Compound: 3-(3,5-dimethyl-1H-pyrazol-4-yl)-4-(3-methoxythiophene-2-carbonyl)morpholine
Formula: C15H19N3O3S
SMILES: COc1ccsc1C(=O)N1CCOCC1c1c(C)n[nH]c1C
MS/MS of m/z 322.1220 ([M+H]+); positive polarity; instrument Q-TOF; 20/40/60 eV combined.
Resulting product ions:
strong (>30%): 141.001 [C6H5O2S+]
medium (5-30%): 125.977 142.998 169.020 [C7H7NO2S+] 184.043 [C8H10NO2S+] 322.122 [C15H20N3O3S+]
weak (<5%): 97.982 139.087 [C7H11N2O+] 226.054 [C10H12NO3S+]
CCS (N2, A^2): 174.4
